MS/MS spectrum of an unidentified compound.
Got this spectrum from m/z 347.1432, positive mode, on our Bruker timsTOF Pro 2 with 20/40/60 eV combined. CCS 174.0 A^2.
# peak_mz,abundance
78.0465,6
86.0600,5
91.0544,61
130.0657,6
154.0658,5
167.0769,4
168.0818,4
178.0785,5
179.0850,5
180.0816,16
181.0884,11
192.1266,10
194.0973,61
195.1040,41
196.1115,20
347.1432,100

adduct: [M+H]+
neutral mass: 346.1351
precursor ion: C18H23N2O3S+
fragments: 192.1266 C11H16N2O+, 130.0657 C9H8N+, 91.0544 C7H7+, 86.0600 C4H8NO+, 78.0465 C6H6+
diagnostic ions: 91.0544 = benzyl/tropylium
formula: C18H22N2O3S
smiles: O=S(=O)(Cc1ccccc1)Nc1cccc(CN2CCOCC2)c1
